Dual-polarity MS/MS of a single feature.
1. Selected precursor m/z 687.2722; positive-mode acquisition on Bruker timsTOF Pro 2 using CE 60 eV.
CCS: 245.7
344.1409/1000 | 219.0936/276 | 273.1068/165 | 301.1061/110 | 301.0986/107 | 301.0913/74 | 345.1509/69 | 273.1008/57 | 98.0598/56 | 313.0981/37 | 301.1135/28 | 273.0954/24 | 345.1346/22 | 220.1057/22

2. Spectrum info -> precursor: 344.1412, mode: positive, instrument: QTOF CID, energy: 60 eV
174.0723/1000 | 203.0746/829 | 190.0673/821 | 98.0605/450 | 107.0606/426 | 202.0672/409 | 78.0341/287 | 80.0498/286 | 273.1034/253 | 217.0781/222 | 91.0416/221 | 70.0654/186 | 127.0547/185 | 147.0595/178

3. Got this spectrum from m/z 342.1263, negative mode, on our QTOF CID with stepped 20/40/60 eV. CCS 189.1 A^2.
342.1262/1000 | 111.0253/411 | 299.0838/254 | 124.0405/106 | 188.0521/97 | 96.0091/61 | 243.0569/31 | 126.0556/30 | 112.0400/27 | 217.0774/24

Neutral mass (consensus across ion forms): 343.1325 from 687.2722 as [2M+H]+, 343.1339 from 344.1412 as [M+H]+, 343.1336 from 342.1263 as [M-H]-
1. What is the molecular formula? C18H18FN3O3
2. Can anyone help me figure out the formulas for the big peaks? from the [M-H]- precursor, 299.0838 C16H12FN2O3-, 188.0521 C11H7FNO-, 124.0405 C6H6NO2-, 111.0253 C6H4FO-, 96.0091 C4H2NO2-
3. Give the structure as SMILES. N1(C)CC(C(=O)NCc2ccnc(Oc3ccc(F)cc3)c2)CC1=O
4. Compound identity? N-{[2-(4-fluorophenoxy)pyridin-4-yl]methyl}-1-methyl-5-oxopyrrolidine-3-carboxamide
